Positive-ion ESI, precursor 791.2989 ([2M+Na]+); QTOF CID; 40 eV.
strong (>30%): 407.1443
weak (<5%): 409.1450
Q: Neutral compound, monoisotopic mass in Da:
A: 384.1541
Q: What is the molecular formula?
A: C18H28N2O3S2
Q: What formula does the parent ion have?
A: C36H56N4NaO6S4+
